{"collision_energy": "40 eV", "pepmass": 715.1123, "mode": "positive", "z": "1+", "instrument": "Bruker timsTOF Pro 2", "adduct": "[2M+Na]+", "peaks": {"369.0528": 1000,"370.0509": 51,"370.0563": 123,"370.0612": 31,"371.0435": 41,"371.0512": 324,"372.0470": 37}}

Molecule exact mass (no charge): 346.0633
Formula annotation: C16H12ClFN4O2
Q: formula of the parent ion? C32H24Cl2F2N8NaO4+
